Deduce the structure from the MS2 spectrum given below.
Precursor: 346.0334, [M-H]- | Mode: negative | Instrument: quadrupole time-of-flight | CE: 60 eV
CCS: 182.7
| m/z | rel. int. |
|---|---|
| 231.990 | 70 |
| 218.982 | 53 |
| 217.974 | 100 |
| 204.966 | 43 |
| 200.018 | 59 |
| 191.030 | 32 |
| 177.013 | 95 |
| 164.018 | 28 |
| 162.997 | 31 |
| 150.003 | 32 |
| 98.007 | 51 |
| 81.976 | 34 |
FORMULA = C15H13N3O3S2
SMILES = Cc1nscc1C(=O)Nc1nc2cc3c(cc2s1)OCCCO3
